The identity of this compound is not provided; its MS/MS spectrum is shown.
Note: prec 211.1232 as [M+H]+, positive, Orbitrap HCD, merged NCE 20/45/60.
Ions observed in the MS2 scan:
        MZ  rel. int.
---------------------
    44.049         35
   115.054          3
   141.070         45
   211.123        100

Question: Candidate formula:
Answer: C14H14N2
Question: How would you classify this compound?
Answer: Benzenoids > Naphthalenes
Question: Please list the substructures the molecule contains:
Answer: benzene ring
Question: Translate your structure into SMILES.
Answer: C1CNC(Cc2cccc3ccccc23)=N1
Question: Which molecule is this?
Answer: naphazoline
